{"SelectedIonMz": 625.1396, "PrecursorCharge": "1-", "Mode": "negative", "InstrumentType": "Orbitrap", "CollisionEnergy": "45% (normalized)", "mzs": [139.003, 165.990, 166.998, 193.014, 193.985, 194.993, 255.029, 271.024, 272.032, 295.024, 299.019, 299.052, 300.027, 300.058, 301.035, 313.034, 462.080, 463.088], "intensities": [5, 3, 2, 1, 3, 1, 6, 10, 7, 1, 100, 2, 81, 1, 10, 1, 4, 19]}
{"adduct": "[M-H]-", "formula": "C27H30O17", "name": "Linocinamarin", "smiles": "C1(O)C(Oc2c(-c3ccc(O)cc3)oc3c(OC4OC(CO)C(O)C(O)C4O)c(O)cc(O)c3c2=O)OC(CO)C(O)C1O", "reported_from": "Rhodiola rosea"}
